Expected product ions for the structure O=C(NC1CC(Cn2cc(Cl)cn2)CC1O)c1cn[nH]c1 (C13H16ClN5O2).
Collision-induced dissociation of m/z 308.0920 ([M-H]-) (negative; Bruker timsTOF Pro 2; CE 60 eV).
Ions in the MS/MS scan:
30-100%: 100.9916 [C3H2ClN2-] 92.0259 [C4H2N3-] 67.0313 [C3H3N2-]
5-30%: 65.0159
0-5%: 110.0367 [C4H4N3O-] 73.9794
CCS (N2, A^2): 180.6
